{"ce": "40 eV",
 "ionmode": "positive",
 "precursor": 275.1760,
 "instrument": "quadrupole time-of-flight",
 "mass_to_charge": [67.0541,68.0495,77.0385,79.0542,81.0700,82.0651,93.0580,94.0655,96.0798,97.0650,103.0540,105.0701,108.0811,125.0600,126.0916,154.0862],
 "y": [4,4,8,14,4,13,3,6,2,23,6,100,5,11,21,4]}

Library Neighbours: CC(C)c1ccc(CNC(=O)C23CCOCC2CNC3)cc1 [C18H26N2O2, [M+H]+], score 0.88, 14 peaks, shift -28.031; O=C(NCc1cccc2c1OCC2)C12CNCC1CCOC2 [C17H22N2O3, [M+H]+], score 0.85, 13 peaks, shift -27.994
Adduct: [M+H]+
Formula: C16H22N2O2
Fragments: 126.0916 C7H12NO+, 125.0600 C7H9O2+, 105.0701 C8H9+, 97.0650 C6H9O+, 94.0655 C6H8N+, 82.0651 C5H8N+, 79.0542 C6H7+, 77.0385 C6H5+
Smiles: Cc1ccc(CNC(=O)C23CNCC2CCOC3)cc1
Name: rac-(3aR,7aR)-N-[(4-methylphenyl)methyl]-octahydropyrano[3,4-c]pyrrole-3a-carboxamide
